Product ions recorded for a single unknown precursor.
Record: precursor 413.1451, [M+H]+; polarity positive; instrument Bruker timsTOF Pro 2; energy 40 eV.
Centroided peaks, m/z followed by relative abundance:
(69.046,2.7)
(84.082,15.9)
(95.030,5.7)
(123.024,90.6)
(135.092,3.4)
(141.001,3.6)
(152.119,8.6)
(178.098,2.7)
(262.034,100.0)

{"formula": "C21H21FN4O2S", "groups": "amide; benzene ring; piperidine; thiophene; imidazole; aryl fluoride", "smiles": "Cc1cc(NC(=O)c2cccc(F)c2)sc1C(=O)N1CCCCC1c1ncc[nH]1"}
